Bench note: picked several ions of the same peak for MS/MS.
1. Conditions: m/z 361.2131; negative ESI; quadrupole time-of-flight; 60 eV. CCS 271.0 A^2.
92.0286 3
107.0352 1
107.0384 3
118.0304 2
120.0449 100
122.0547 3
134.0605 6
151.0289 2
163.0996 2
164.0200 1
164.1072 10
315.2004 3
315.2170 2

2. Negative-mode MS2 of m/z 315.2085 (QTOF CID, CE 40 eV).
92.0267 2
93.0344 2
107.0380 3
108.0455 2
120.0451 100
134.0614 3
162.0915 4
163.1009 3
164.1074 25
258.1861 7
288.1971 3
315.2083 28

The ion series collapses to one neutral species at 316.2149 from 361.2131 as [M+HCOO]-; 316.2158 from 315.2085 as [M-H]-.
- State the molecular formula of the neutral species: C19H28N2O2
- Annotated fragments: from the [M+HCOO]- precursor, 164.1072 C10H14NO-, 134.0605 C8H8NO-, 120.0449 C7H6NO-
- Annotated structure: CC(C)CN(CCCC1(C#N)CCOCC1)c1cccc(O)c1
- Substance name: 4-{3-[(3-hydroxyphenyl)(2-methylpropyl)amino]propyl}oxane-4-carbonitrile
